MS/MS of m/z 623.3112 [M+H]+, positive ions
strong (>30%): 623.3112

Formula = C38H42N2O6
Precursor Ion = C38H43N2O6+
Instrument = Orbitrap ID-X
Collision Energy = NCE 20
